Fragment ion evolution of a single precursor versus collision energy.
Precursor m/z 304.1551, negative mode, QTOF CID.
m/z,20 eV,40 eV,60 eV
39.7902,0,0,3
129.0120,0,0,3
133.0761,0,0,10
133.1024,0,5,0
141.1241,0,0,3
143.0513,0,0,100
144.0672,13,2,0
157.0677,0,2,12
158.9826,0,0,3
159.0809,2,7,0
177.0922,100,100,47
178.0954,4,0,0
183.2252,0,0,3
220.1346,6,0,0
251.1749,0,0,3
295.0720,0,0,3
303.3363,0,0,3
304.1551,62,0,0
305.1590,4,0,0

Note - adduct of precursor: [M-H]-. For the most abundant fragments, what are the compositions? 157.0677 C11H9O-, 144.0672 C6H10NO3-, 143.0513 C10H7O-. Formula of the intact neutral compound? C17H23NO4. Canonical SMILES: Cc1ccccc1C(C)CC(=O)N1CCOC(CC(=O)O)C1.
